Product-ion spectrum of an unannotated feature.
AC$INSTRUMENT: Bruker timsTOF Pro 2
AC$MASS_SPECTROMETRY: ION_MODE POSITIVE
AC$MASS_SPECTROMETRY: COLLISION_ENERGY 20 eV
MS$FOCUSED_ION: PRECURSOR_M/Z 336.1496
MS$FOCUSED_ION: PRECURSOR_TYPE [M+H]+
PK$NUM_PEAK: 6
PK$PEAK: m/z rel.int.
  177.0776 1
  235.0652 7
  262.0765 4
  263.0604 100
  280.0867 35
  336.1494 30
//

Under [M+H]+, neutral M equals 336.1496 - 1.0073 = 335.1423 Da.
48 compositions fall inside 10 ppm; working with C15H21N5O2S (+2.2 ppm; RDBE 8).
Fragment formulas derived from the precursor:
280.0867 C11H14N5O2S+, loss of butene (C4H8)
263.0604 C11H11N4O2S+, loss of C4H11N
262.0765 C11H12N5OS+, loss of C4H10O
235.0652 C10H11N4OS+, loss of C5H11NO
Product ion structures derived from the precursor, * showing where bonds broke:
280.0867 *NC(=O)C(C)Sc1nncn1-c1ccc(OC)nc1
263.0604 *C(=O)C(C)Sc1nncn1-c1ccc(OC)nc1
235.0652 *C(C)Sc1nncn1-c1ccc(OC)nc1
Everything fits COc1ccc(-n2cnnc2SC(C)C(=O)NC(C)(C)C)cn1, a C15H21N5O2S molecule.
